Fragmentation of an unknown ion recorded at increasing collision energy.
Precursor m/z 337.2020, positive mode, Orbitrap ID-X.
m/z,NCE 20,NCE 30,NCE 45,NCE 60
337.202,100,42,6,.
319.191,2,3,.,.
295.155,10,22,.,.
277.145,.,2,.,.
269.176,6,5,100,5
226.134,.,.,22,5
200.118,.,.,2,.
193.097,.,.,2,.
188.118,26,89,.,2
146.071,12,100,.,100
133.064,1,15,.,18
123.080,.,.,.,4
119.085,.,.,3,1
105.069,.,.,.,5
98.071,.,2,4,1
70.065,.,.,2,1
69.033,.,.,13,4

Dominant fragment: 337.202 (C20H25N4O+) at low energy, 146.071 (C8H8N3+) at high energy.
ADDUCT	[M+H]+
FRAGMENTS	295.155 C17H19N4O+, 188.118 C11H14N3+, 146.071 C8H8N3+, 133.064 C9H9O+
FORMULA	C20H24N4O
SMILES	O=C(NCCc1nc2cccnc2n1C(C)C)c1cc(C)cc(C)c1
NAME	3,5-DIMETHYL-N-{2-[3-(PROPAN-2-YL)-3H-IMIDAZO[4,5-B]PYRIDIN-2-YL]ETHYL}BENZAMIDE
